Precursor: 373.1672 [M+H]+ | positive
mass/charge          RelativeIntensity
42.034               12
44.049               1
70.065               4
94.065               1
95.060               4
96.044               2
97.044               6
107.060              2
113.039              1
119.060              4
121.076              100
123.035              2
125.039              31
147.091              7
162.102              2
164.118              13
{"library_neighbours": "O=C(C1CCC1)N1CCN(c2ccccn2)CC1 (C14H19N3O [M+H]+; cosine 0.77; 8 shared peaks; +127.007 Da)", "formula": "C19H21FN4O3", "precursor_ion": "C19H22FN4O3+", "fragments": "164.118 C9H14N3+, 147.091 C9H11N2+, 125.039 C7H6FO+, 121.076 C7H9N2+, 42.034 C2H4N+", "name": "2-(4-FLUOROPHENOXY)-N-{2-OXO-2-[4-(PYRIDIN-2-YL)PIPERAZIN-1-YL]ETHYL}ACETAMIDE", "smiles": "O=C(COc1ccc(F)cc1)NCC(=O)N1CCN(c2ccccn2)CC1", "instrument": "Orbitrap ID-X", "collision_energy": "NCE 60"}
